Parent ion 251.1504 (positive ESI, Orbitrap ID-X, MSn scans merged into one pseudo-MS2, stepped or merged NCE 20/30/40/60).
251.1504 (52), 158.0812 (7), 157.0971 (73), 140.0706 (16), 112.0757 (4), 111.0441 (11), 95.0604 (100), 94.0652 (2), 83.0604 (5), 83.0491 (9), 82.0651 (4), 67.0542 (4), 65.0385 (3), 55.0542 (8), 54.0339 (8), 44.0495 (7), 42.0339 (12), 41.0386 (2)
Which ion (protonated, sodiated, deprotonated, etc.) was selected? [M+H]+. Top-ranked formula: C12H18N4O2. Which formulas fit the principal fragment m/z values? 157.0971 C7H13N2O2+, 140.0706 C7H10NO2+, 111.0441 C6H7O2+, 95.0604 C5H7N2+, 42.0339 C2H4N+. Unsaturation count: 6. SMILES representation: Cc1[nH]cnc1CNC(=O)C12CNCC1COC2.
